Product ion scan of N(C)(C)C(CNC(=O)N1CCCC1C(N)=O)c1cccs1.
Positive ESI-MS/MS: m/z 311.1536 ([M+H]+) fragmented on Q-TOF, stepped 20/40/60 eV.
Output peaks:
70.067; 42 [C4H8N+]
97.012; 10 [C5H5S+]
113.072; 86 [C5H9N2O+]
124.023; 8 [C6H6NS+]
125.072; 3 [C6H9N2O+]
126.038; 11 [C6H8NS+]
134.007; 8 [C7H4NS+]
136.022; 3 [C7H6NS+]
137.072; 4 [C7H9N2O+]
141.067; 84 [C6H9N2O2+]
152.017; 9 [C7H6NOS+]
221.075; 24 [C11H13N2OS+]
223.091; 100 [C11H15N2OS+]
249.070; 55 [C12H13N2O2S+]
266.097; 93 [C12H16N3O2S+]
268.148; 3 [C13H22N3OS+]
311.155; 28 [C14H23N4O2S+]
Ion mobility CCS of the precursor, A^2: 167.1
